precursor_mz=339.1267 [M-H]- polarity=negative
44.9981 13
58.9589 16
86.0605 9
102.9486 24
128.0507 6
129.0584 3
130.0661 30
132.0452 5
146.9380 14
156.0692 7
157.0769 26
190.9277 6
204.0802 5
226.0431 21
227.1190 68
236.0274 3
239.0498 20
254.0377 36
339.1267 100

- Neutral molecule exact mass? 340.1342
- Formula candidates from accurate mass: C20H21ClN2O (-0.8 ppm), C9H19F2N8O2P (+0.9 ppm), C11H25N4O4PS (+1.7 ppm), C15H21ClF4N2 (+3.0 ppm), C21H16N4O (+4.6 ppm); 29 CHNOPSFCl formulas within 5 ppm
- Give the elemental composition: C20H21ClN2O
- Ion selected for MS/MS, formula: C20H20ClN2O-
- Annotate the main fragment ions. 227.1190 C14H15N2O-; 157.0769 C10H9N2-; 130.0661 C9H8N-
- rdbe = 11
- Write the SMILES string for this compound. CC(C)C(=O)NCC(c1ccccc1Cl)c1c[nH]c2ccccc12
- Instrument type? Orbitrap ID-X, MSn scans merged into one pseudo-MS2
- CE: NCE 20/30/40/60 merged
